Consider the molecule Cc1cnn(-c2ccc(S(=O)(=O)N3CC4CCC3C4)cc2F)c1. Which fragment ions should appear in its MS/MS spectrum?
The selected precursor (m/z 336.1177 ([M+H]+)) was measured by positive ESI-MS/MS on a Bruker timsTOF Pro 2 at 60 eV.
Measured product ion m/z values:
+++ (over 30%): 176.0752 | ++ (5 to 30%): 175.0676,155.0617,148.0566,129.0575,128.0514,121.0331 | + (up to 5%): 161.0535,157.0762,136.0500,135.0472,130.0657,122.0422,108.0377,102.0472
Ion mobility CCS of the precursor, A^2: 182.8
